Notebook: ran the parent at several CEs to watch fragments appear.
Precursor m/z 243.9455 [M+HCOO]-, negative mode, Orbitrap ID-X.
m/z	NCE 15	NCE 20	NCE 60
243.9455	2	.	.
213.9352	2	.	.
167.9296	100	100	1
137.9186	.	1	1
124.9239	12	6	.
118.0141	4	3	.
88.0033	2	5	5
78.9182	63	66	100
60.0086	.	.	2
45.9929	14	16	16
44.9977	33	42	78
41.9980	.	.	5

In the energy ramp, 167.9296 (C2H3BrNO3-) starts as the base peak and 78.9182 (Br-) ends as it.
1. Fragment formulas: 167.9296 C2H3BrNO3-, 78.9182 Br-, 45.9929 NO2-
2. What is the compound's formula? C3H6BrNO4
3. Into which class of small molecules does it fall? Organic nitro compounds
4. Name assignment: bronopol
5. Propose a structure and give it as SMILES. O=[N+]([O-])C(Br)(CO)CO
